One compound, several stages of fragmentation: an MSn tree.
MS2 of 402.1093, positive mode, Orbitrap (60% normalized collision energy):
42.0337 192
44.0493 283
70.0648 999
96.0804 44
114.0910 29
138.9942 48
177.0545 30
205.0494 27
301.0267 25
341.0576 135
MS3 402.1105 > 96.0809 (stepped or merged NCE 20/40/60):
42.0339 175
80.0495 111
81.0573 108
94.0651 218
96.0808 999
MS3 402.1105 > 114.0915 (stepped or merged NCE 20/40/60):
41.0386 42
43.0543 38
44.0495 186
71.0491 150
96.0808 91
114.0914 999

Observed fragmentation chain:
C21H21ClNO5+ -(C15H11ClO5)-> C6H10N+
C21H21ClNO5+ -(C15H9ClO4)-> C6H12NO+
Adduct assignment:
[M+H]+
Chemical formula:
C21H20ClNO5
What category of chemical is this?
Flavonoids / Flavones
Candidate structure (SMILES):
C1CC(c2c(O)cc(O)c3c(=O)cc(-c4ccccc4Cl)oc23)C(O)CN1C
So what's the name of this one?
Flavopiridol
